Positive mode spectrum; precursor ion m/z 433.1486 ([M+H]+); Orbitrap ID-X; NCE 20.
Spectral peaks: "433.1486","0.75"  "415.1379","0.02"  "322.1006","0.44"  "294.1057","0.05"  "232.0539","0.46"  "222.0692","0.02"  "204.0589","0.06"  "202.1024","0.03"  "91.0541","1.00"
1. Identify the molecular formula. C24H21FN4OS
2. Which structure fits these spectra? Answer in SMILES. c1(SCC(=O)Nc2ccc(F)cc2)nnc(Cc2ccccc2)n1Cc1ccccc1
